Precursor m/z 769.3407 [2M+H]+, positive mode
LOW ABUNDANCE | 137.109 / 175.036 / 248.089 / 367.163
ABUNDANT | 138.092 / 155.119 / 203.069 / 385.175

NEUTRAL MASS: 384.1661
FORMULA: C19H23F3N2O3
PRECURSOR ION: C38H47F6N4O6+
GROUPS: amide, lactam, benzene ring, trifluoromethyl
SMILES: CC(C)(C(=O)NC1CCC(=O)NC12CCC2)c1ccc(OC(F)(F)F)cc1
INSTRUMENT: Bruker timsTOF Pro 2
COLLISION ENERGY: 60 eV
CCS: 261.4
